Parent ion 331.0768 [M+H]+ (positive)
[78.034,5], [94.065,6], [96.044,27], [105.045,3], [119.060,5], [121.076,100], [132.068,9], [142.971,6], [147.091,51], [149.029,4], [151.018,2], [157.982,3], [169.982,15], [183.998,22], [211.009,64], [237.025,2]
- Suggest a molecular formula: C16H15ClN4S
- Formula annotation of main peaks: 211.009 C9H8ClN2S+; 147.091 C9H11N2+; 121.076 C7H9N2+
- Unsaturation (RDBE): 11
- Suggested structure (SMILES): Clc1cccc2sc(N3CCN(c4ccccn4)CC3)nc12
- Putative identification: 4-chloro-2-[4-(pyridin-2-yl)piperazin-1-yl]-1,3-benzothiazole
- Instrument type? Orbitrap ID-X
- Energy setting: NCE 60
